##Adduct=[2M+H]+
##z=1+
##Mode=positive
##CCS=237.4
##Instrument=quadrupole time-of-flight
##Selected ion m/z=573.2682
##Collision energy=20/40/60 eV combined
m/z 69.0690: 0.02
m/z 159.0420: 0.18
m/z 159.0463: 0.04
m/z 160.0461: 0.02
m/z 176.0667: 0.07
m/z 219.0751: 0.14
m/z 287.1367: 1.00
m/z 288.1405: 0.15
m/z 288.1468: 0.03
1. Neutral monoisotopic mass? 286.1293
2. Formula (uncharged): C14H17F3N2O
3. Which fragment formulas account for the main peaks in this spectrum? 287.1367 C14H18F3N2O+; 176.0667 C8H9F3N+; 159.0420 C8H6F3+
4. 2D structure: O=C(NCc1ccc(C(F)(F)F)cc1)NC1CCCC1
